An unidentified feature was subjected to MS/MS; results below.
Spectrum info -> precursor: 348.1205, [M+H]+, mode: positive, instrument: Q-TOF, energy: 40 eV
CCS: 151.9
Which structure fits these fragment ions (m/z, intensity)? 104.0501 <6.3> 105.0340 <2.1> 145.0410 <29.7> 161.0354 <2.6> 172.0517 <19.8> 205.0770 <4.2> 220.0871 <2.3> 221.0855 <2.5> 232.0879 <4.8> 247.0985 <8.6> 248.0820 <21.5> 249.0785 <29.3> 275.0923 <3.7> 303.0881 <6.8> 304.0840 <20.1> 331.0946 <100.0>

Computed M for [M+H]+: 348.1205 - 1.0073 = 347.1132
A 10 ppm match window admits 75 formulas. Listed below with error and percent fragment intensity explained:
C17H13N7O2 +0.4 ppm, 100%
C9H14F5N7O2 +0.9 ppm, 88%
C14H17ClF3N5 +2.2 ppm, 91%
C12H13F4N7O +4.2 ppm, 99%
C16H17N3O6 +4.3 ppm, 88%
The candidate C17H13N7O2 wins on explained fragment intensity; error +0.4 ppm, RDBE 15.
What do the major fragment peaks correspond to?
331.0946 C17H11N6O2+, loss of ammonia (H3N)
249.0785 C14H9N4O+, loss of C3H5N3O
248.0820 C15H10N3O+, loss of C2H4N4O
172.0517 C9H6N3O+, loss of C8H8N4O
145.0410 C8H5N2O+, loss of C9H9N5O
Here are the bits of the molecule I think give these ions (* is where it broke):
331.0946 *C(=O)c1n[nH]c2ccc(NC(=O)c3ccc(-n4cnnc4)cc3)cc12
172.0517 *C(=O)c1ccc(-n2cnnc2)cc1
145.0410 *C(=O)c1n[nH]c2ccc(*)cc12
Identified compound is 5-[4-(4H-1,2,4-triazol-4-yl)benzamido]-1H-indazole-3-carboxamide; C17H13N7O2; c1cc(-n2cnnc2)ccc1C(=O)Nc1ccc2[nH]nc(C(N)=O)c2c1
